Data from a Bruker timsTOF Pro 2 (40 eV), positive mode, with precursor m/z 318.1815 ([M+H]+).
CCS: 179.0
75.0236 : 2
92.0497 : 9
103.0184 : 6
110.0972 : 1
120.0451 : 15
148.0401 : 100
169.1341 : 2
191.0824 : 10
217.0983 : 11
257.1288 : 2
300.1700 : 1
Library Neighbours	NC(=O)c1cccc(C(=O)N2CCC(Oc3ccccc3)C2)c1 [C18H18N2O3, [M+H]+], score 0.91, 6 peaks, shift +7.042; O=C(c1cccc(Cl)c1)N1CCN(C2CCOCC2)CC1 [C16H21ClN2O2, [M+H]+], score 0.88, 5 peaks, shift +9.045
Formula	C17H23N3O3
Smiles	NC(=O)c1cccc(C(=O)N2CCN(C3CCCC3O)CC2)c1
